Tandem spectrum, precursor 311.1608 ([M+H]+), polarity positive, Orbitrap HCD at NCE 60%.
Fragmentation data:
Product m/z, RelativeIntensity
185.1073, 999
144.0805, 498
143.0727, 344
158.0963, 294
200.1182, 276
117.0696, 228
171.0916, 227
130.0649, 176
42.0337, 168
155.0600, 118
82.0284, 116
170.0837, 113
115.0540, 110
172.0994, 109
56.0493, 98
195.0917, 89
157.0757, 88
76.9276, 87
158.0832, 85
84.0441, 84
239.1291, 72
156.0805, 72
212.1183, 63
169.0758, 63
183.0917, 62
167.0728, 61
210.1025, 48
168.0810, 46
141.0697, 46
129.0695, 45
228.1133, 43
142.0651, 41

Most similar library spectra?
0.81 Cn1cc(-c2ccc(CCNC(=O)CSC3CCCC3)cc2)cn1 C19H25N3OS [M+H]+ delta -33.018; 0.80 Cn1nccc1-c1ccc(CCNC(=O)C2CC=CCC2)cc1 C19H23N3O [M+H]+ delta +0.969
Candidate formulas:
C15H28ClFOS (+0.6 ppm), C12H23FN2O6 (-1.6 ppm), C15H22N2O5 (+2.1 ppm), C16H18N6O (-2.2 ppm), C18H27ClS (+4.3 ppm); 17 CHNOPSFCl formulas within 5 ppm
Composition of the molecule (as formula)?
C16H18N6O
Main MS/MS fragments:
200.1182 C12H14N3+; 185.1073 C12H13N2+; 172.0994 C11H12N2+; 171.0916 C11H11N2+; 170.0837 C11H10N2+; 155.0600 C10H7N2+; 130.0649 C9H8N+; 42.0337 C2H4N+
What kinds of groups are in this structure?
amide; benzene ring; pyrazole
Structure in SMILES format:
Cn1cc(-c2ccc(CCNC(=O)c3cn(C)nn3)cc2)cn1
Identity:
1-methyl-N-{2-[4-(1-methyl-1H-pyrazol-4-yl)phenyl]ethyl}-1H-1,2,3-triazole-4-carboxamide
